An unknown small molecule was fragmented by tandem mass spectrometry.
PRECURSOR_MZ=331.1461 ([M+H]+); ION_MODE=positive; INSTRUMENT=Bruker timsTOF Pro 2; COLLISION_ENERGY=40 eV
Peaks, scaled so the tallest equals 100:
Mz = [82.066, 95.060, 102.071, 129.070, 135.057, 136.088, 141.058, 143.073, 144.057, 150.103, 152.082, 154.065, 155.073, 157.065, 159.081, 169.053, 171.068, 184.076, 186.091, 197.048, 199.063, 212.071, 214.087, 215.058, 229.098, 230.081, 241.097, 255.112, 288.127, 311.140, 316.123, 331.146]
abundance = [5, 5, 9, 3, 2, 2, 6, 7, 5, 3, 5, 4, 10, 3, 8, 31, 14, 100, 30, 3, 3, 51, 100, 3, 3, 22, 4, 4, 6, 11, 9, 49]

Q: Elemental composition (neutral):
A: C18H19FN2O3
Q: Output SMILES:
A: C(O)C1CC(F)CN1C(=O)c1cncc(-c2ccc(OC)cc2)c1
